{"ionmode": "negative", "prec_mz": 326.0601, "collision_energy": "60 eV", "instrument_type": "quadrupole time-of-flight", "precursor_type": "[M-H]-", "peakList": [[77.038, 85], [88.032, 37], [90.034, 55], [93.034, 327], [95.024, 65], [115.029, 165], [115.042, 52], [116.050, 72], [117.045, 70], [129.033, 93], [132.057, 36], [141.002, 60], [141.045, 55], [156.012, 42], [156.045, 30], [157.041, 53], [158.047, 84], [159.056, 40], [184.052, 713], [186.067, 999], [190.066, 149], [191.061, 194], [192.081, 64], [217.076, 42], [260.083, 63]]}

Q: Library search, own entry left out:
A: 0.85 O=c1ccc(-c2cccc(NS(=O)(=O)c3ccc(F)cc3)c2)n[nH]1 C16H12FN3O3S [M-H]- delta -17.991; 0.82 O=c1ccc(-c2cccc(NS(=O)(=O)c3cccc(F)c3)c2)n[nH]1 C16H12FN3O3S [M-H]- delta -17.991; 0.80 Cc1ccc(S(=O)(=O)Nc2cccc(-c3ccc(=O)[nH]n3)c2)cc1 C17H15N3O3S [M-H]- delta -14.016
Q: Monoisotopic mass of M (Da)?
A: 327.0678
Q: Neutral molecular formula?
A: C16H13N3O3S
Q: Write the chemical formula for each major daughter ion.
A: 186.067 C10H8N3O-; 184.052 C10H6N3O-; 77.038 C6H5-
Q: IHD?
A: 12
Q: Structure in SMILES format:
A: O=c1ccc(-c2cccc(NS(=O)(=O)c3ccccc3)c2)n[nH]1
